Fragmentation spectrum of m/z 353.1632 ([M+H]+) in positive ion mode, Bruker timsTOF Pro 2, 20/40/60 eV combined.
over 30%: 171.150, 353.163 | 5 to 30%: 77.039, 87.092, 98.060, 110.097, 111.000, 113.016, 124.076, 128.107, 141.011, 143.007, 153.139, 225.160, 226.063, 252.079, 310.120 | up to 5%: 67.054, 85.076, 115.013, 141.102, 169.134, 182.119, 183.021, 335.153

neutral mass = 352.1554
precursor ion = C18H26ClN2O3+
fragments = 171.150 C9H19N2O+, 153.139 C9H17N2+, 141.011 C7H6ClO+, 128.107 C7H14NO+, 113.016 C6H6Cl+, 111.000 C6H4Cl+, 87.092 C4H11N2+, 77.039 C6H5+
formula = C18H25ClN2O3
rdbe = 7
smiles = O=C(CCOc1ccccc1Cl)N1CCN(C2CCCC2O)CC1
